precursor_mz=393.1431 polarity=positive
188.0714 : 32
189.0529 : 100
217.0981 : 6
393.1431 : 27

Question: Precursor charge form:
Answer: [M+H]+
Question: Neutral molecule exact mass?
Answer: 392.1348
Question: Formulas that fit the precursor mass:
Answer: C20H19F3N2O3 (+2.7 ppm), C18H24N4O2S2 (+4.5 ppm), C28H18F2 (-4.7 ppm), C15H25F5N2S2 (-5.4 ppm), C16H26FN2O4PS (+5.9 ppm); 147 CHNOPSFCl formulas within 10 ppm
Question: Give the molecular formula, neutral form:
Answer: C20H19F3N2O3
Question: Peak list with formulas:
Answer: 189.0529 C9H8F3O+
Question: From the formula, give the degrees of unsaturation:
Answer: 11
Question: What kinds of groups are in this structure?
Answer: amide; lactam; benzene ring; trifluoromethyl
Question: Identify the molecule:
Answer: 3-(2-oxopyrrolidin-1-yl)-N-{[4-(2,2,2-trifluoroethoxy)phenyl]methyl}benzamide
Question: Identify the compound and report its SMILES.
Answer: O=C(NCc1ccc(OCC(F)(F)F)cc1)c1cccc(N2CCCC2=O)c1
Question: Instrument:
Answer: Bruker timsTOF Pro 2
Question: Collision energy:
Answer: 20 eV
Question: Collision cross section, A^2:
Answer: 199.0
